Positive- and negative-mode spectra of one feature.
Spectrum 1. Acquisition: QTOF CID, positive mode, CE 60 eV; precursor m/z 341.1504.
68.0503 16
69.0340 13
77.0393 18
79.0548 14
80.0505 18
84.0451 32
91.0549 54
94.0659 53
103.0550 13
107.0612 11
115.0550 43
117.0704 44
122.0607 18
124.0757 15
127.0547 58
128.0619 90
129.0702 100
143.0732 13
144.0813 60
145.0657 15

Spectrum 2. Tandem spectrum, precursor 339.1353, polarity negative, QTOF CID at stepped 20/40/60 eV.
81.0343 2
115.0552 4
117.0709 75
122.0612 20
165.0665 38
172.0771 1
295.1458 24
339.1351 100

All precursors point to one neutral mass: 340.1431 from 341.1504 as [M+H]+; 340.1426 from 339.1353 as [M-H]-.
FORMULA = C19H20N2O4
FRAGMENTS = from the [M+H]+ precursor, 144.0813 C10H10N+, 129.0702 C10H9+, 128.0619 C10H8+, 127.0547 C10H7+, 91.0549 C7H7+
SMILES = Cc1nc(C2CC2)oc1C(=O)N1CC(C(=O)O)C(c2ccccc2)C1
